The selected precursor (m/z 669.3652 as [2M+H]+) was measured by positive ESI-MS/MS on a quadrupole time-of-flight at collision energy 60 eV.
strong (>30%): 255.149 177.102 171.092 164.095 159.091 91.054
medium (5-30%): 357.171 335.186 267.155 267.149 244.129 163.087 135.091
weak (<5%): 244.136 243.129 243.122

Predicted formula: C20H22N4O
What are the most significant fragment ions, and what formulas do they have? 177.102 C10H13N2O+, 171.092 C11H11N2+, 163.087 C9H11N2O+, 159.091 C10H11N2+, 91.054 C7H7+
Fingerprint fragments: 91.054 = benzyl/tropylium
Does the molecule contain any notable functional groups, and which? amide, aniline nitrogen, benzene ring, pyrazole
Structure, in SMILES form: CC(=O)Nc1cc(NCc2cnn(Cc3ccccc3)c2)ccc1C
